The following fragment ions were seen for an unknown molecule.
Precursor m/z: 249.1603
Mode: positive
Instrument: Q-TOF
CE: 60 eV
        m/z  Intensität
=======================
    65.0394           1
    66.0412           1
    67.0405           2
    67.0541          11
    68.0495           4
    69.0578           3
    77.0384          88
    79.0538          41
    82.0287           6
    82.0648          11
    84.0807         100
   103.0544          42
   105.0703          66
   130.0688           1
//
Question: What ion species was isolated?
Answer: [M+H]+
Question: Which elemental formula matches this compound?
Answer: C14H20N2O2
Question: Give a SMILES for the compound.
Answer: O=C(NCCc1ccccc1)N1CCCC(O)C1
